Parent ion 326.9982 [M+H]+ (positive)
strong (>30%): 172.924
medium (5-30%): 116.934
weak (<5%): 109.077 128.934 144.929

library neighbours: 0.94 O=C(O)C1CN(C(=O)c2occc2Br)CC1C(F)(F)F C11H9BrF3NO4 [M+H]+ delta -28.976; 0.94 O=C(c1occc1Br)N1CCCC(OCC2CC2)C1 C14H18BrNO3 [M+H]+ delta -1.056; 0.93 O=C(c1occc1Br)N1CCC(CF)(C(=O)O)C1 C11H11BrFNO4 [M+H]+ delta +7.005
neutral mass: 325.9902
formula: C12H11BrN2O4
fragments: 172.924 C5H2BrO2+, 144.929 C4H2BrO+, 128.934 C4H2Br+, 116.934 C3H2Br+
smiles: O=C1CC(N(C(=O)c2occc2Br)C2CC2)C(=O)N1
instrument: Bruker timsTOF Pro 2
collision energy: stepped 20/40/60 eV
ccs: 157.9
